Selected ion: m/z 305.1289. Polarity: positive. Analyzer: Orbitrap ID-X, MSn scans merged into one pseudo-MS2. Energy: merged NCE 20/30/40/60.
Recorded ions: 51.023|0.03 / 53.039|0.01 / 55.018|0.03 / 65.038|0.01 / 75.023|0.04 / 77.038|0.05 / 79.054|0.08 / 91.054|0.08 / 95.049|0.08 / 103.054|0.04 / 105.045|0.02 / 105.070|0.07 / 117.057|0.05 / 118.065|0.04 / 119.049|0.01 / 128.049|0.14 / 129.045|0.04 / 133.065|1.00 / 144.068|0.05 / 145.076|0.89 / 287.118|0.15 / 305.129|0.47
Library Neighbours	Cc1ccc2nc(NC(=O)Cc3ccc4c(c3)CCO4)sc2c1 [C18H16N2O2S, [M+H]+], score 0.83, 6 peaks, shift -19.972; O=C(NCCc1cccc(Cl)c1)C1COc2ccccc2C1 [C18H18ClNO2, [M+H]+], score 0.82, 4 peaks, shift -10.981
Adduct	[M+H]+
Formula	C19H16N2O2
Diagnostic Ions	91.054 = benzyl/tropylium; 77.038 = phenyl
Groups	amide, benzene ring, pyridine
Smiles	O=C(Cc1ccc2c(c1)CCO2)Nc1cccc2cccnc12
